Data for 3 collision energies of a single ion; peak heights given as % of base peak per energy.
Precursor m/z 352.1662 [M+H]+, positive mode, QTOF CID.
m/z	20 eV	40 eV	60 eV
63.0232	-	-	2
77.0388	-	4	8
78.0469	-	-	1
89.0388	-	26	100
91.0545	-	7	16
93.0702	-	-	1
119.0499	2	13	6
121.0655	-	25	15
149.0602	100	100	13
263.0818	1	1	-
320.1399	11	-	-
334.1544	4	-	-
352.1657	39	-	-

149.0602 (C9H9O2+) rules the low-energy spectrum, and 89.0388 (C7H5+) rules the high-energy one.
Question: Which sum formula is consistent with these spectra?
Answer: C20H21N3O3
Question: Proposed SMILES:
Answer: CCN(Cc1nc2ccccc2c(=O)[nH]1)C(=O)c1cccc(COC)c1
Question: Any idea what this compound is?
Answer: N-ethyl-3-(methoxymethyl)-N-[(4-oxo-3,4-dihydroquinazolin-2-yl)methyl]benzamide
